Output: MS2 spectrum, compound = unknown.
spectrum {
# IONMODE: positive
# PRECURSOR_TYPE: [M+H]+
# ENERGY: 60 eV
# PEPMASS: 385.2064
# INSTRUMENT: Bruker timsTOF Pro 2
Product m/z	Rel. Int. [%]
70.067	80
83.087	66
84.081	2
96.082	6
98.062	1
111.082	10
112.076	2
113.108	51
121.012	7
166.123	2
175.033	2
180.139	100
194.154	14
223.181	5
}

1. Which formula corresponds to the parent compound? C21H28N4OS
2. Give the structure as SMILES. O=C(CC1CCCC1)NC1CCN(Cc2nnc(-c3ccccc3)s2)CC1
